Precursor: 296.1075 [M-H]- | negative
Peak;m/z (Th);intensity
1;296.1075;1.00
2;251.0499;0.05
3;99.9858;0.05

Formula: C13H19N3O3S
Fragments: 251.0499 C11H11N2O3S-, 99.9858 C3H2NOS-
Neutral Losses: C2H7N (dimethylamine or ethylamine) to 251.0499
Smiles: CCNC(=O)CC1CCCCN1C(=O)c1csc(=O)[nH]1
Instrument: Orbitrap ID-X
Collision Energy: 20% (normalized)
